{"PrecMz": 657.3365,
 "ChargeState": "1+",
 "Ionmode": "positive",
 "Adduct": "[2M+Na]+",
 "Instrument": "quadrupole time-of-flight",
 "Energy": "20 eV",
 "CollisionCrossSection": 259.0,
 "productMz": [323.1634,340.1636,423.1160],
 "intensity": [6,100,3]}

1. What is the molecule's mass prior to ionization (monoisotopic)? 317.1739
2. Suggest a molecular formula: C17H23N3O3
